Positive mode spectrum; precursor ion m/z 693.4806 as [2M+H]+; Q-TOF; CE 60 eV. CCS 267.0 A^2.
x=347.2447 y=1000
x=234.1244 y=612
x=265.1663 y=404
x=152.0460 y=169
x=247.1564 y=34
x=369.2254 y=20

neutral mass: 346.2369
formula: C19H30N4O2
smiles: CC1CCN(C(=O)c2cnn(CC(=O)NC3CCCCC3)c2)C(C)C1
